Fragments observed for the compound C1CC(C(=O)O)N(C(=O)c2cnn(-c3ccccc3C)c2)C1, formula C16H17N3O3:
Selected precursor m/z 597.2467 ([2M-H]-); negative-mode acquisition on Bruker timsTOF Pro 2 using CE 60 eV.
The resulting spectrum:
[227.1191] 100 C14H15N2O- | [254.1295] 24 C15H16N3O- | [298.1194] 17 C16H16N3O3- | [157.0772] 16 C10H9N2- | [114.0560] 8 C5H8NO2- | [203.1187] 7 | [280.1099] 6 C16H14N3O2- | [156.0453] 4 C10H6NO-
Ion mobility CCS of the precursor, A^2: 231.6
